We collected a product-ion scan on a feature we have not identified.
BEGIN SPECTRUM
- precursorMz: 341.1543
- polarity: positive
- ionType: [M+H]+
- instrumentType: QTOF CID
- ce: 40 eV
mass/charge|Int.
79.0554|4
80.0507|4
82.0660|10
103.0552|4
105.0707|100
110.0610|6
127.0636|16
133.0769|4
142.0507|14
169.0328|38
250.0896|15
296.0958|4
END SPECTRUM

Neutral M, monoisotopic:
340.1457
Can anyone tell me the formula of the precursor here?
C16H25N2O4S+
MS2 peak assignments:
250.0896 C13H16NO2S+, 169.0328 C8H9O2S+, 127.0636 C6H9NO2+, 105.0707 C8H9+, 82.0660 C5H8N+
What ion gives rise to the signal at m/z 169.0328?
C8H9O2S+
Which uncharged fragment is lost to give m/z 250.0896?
C3H9NO2
Empirical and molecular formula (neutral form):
C16H24N2O4S
double_bond_equivalents:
6
Functional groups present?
carboxylic acid; tertiary amine; sulfonamide; benzene ring; piperidine
Structure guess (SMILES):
Cc1ccc(S(=O)(=O)N2CC(C(=O)O)CC(N(C)C)C2)cc1C
